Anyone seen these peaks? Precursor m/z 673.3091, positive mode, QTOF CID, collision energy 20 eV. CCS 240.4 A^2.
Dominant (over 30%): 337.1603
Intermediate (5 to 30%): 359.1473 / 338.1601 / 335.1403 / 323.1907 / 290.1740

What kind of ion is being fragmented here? [2M+H]+
Formula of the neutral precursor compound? C17H24N2O3S
Q: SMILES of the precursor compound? CC1(CNC(=O)N2CCC(S(C)(=O)=O)C2)Cc2ccccc2C1
